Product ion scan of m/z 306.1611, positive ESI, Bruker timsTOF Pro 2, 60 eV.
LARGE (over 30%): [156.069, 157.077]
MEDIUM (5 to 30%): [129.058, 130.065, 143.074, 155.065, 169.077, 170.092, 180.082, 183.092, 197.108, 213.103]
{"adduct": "[M+H]+", "formula": "C19H19N3O", "groups": "aniline nitrogen; benzene ring; pyridine; pyrrolidine", "smiles": "c1ccc2c(N3CCC(OCc4ccncc4)C3)ccnc2c1"}
